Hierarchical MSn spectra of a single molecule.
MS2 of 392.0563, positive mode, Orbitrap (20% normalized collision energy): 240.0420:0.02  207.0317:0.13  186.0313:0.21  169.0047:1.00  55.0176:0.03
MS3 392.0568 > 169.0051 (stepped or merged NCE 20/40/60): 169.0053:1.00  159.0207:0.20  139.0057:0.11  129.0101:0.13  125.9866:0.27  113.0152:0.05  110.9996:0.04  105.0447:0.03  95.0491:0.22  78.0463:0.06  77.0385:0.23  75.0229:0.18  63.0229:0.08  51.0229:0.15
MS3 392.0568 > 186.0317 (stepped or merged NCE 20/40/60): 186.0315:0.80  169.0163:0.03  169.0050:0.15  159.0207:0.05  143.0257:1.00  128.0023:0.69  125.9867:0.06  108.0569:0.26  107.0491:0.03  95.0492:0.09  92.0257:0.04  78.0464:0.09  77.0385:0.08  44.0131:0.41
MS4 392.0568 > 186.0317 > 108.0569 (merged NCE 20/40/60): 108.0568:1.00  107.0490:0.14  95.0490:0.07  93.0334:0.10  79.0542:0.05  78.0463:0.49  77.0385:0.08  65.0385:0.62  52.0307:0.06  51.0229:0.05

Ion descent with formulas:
C18H16Cl2N3O3+ -(C10H10ClN3O)-> C8H6ClO2+
C18H16Cl2N3O3+ -(C10H7ClN2O)-> C8H9ClNO2+ -(CHClNO)-> C7H8O+
Ion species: [M+H]+. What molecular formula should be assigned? C18H15Cl2N3O3. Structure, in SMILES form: COc1cc(C(=O)NCCc2nc(-c3cccc(Cl)c3)no2)ccc1Cl.
